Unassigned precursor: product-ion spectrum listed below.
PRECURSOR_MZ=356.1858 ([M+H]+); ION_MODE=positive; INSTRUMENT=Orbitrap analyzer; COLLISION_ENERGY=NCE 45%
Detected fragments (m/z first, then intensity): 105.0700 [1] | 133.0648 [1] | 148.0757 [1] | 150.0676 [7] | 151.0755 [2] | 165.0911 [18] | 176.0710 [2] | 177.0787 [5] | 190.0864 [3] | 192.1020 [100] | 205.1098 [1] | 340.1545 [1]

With [M+H]+ as the ion type, we get M = 356.1858 - 1.0073 = 355.1785.
With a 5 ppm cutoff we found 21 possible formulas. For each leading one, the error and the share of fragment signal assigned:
C21H25NO4 +0.5 ppm, 100%
C16H26ClN5O2 +2.9 ppm, 100%
C15H26N5O3P +3.4 ppm, 100%
Fragment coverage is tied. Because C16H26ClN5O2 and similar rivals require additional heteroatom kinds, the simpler C21H25NO4 is chosen (+0.5 ppm; RDBE 10).
Here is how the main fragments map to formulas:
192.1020 C11H14NO2+, loss of C10H12O2
177.0787 C10H11NO2+, loss of C11H15O2
165.0911 C10H13O2+, loss of C11H13NO2
150.0676 C9H10O2+, loss of C12H16NO2
Identification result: Rotundine (C21H25NO4) with SMILES COc1cc2c(cc1OC)C1Cc3ccc(OC)c(OC)c3CN1CC2.
